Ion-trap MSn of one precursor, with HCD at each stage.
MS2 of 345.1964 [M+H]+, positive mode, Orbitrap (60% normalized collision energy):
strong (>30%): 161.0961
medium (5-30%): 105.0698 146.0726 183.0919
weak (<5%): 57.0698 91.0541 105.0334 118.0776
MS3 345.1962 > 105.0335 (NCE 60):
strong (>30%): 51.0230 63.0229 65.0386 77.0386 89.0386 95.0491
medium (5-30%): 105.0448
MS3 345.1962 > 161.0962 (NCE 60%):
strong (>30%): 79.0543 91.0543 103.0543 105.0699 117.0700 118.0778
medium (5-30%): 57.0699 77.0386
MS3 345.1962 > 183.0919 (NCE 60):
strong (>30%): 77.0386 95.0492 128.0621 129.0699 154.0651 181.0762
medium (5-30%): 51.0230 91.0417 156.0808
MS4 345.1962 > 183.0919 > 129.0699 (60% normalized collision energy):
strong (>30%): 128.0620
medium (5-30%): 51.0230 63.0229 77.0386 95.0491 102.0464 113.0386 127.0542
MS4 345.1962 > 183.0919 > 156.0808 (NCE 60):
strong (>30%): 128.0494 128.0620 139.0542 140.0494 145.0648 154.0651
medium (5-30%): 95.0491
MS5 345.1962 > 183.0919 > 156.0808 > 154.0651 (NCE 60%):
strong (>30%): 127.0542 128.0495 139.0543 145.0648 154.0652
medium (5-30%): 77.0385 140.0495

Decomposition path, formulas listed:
C23H25N2O+ -(C16H20N2)-> C7H5O+
C23H25N2O+ -(C12H12N2)-> C11H13O+
C23H25N2O+ -(C11H14O)-> C12H11N2+ -(C2H2N2)-> C10H9+
C23H25N2O+ -(C11H14O)-> C12H11N2+ -(CHN)-> C11H10N+ -(H2)-> C11H8N+
1. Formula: C23H24N2O
2. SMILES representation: CC(C)(C)c1ccc(C(=O)Nc2ccc(Nc3ccccc3)cc2)cc1
